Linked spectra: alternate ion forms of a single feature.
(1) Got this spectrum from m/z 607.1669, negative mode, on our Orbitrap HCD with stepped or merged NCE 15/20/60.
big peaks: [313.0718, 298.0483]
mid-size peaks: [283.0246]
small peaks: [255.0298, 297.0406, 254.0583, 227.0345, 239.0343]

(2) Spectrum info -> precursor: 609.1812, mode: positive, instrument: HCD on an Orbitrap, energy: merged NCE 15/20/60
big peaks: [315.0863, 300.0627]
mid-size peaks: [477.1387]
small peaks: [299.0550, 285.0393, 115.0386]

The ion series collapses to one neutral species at 608.1742 from 607.1669 as [M-H]-, 608.1739 from 609.1812 as [M+H]+.
{"formula": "C28H32O15", "fragments": "from the [M-H]- precursor, 313.0718 C17H13O6-; 298.0483 C16H10O6-", "np_class": "Shikimates and Phenylpropanoids > Isoflavonoids", "smiles": "c1(O)c(OC)c(OC2OC(COC3OCC(O)C(O)C3O)C(O)C(O)C2O)cc2occ(-c3ccc(OC)cc3)c(=O)c12", "name": "Kakkalide", "main_genus": "Pueraria"}
